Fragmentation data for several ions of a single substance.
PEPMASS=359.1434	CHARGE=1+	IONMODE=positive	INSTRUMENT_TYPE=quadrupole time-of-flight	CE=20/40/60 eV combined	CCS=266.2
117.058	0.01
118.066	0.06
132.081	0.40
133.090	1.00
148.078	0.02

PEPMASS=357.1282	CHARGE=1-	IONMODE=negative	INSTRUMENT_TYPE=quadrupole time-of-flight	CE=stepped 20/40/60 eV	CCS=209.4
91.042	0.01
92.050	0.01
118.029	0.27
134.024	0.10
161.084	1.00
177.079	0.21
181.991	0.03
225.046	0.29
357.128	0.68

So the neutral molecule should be 358.1361 from 359.1434 as [M+H]+; 358.1355 from 357.1282 as [M-H]-.
Q: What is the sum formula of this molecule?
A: C19H22N2O3S
Q: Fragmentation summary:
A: from the [M+H]+ precursor, 133.090 C9H11N+; 132.081 C9H10N+; 118.066 C8H8N+
Q: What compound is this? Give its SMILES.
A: CC(C)C(=O)Nc1ccc(S(=O)(=O)N2CCCc3ccccc32)cc1
Q: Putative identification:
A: 2-methyl-N-[4-(1,2,3,4-tetrahydroquinoline-1-sulfonyl)phenyl]propanamide
